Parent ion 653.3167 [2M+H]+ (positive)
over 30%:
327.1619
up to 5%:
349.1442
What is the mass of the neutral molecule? 326.1543. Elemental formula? C18H19FN4O. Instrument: Bruker timsTOF Pro 2. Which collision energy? 20 eV. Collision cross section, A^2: 244.4.
